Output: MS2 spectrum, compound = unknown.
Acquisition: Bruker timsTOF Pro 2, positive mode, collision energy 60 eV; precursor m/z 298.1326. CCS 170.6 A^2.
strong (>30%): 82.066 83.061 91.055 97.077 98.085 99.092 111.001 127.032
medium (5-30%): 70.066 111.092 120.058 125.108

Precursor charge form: [M+H]+
What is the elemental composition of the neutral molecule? C14H20ClN3O2
SMILES: NC(=O)CN1CCN(CCOc2ccc(Cl)cc2)CC1
